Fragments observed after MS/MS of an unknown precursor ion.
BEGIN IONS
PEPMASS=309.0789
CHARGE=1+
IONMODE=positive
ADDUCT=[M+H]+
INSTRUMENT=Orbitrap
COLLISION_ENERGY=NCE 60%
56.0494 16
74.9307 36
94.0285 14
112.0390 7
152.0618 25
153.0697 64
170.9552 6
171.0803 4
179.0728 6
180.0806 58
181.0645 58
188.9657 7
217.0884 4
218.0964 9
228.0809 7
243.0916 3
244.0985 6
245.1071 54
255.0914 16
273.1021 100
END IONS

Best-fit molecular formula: C18H13ClN2O
Structural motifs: amide; benzene ring; pyridine; aryl chloride
Proposed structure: O=C(Nc1cccnc1Cl)c1ccc(-c2ccccc2)cc1
